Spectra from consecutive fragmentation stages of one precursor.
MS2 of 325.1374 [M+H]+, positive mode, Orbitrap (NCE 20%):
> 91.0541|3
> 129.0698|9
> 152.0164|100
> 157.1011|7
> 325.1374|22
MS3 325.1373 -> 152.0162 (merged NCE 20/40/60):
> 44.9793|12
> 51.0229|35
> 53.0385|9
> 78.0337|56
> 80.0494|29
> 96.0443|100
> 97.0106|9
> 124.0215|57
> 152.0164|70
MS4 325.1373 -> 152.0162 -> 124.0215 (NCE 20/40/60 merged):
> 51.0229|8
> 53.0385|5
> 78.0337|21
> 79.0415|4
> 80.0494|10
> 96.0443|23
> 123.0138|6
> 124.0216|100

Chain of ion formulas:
C19H21N2OS+ -(C12H15N)-> C7H6NOS+ -(CO)-> C6H6NS+
FORMULA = C19H20N2OS
SMILES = CSc1ncccc1C(=O)N1CC2(CC(c3ccccc3)C2)C1
NAME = 2-[2-(methylsulfanyl)pyridine-3-carbonyl]-6-phenyl-2-azaspiro[3.3]heptane
